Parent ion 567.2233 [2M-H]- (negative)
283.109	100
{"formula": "C16H16N2O3", "precursor_ion": "C32H31N4O6-", "fragments": "283.109 C16H15N2O3-", "instrument": "Bruker timsTOF Pro 2", "collision_energy": "20 eV", "ccs": "235.3"}
